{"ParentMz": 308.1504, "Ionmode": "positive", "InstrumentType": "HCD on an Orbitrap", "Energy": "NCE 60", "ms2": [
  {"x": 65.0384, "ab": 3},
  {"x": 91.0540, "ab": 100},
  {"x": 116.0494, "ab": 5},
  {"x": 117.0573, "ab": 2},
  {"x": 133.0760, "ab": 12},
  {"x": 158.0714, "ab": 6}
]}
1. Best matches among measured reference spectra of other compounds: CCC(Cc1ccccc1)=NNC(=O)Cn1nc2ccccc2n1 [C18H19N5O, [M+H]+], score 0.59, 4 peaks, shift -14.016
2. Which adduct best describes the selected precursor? [M+H]+
3. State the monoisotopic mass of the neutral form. 307.1433
4. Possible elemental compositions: C17H17N5O (-0.6 ppm), C9H19ClFN9 (-1.5 ppm), C14H18FN5O2 (-4.3 ppm), C14H23F2NO2S (+4.5 ppm); 12 CHNOPSFCl formulas within 5 ppm
5. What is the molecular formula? C17H17N5O
6. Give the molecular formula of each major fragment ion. 158.0714 C9H8N3+, 91.0540 C7H7+
7. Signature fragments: 91.0540 = benzyl/tropylium
8. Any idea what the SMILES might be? Nc1nc(NCc2ccccc2)nc(-c2ccccc2CO)n1
9. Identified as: Ogerin
